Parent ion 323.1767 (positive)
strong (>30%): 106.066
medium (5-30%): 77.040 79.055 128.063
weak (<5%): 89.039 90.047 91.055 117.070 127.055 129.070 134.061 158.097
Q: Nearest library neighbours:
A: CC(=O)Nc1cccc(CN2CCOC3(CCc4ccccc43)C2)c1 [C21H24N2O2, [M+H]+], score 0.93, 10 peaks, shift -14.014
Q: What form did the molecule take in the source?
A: [M+H]+
Q: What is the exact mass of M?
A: 322.1681
Q: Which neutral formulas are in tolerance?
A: C14H28Cl2N4 (+1.0 ppm), C12H24ClFN6O (+3.1 ppm), C20H22N2O2 (+4.0 ppm); 27 CHNOPSFCl formulas within 10 ppm
Q: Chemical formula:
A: C20H22N2O2
Q: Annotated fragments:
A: 128.063 C10H8+, 106.066 C7H8N+, 77.040 C6H5+
Q: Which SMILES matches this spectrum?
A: NC(=O)c1ccc(CN2CCOC3(CCc4ccccc43)C2)cc1
Q: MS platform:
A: Bruker timsTOF Pro 2
Q: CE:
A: 60 eV
Q: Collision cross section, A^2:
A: 183.3
